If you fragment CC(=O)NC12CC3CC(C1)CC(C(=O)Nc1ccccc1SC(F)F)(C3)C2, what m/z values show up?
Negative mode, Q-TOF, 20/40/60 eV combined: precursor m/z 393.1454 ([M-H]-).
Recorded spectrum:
peakList:
  283.128: 8
  309.107: 3  # C18H17N2OS-
  325.139: 28
  343.149: 100  # C19H23N2O2S-
  393.146: 21  # C20H23F2N2O2S-
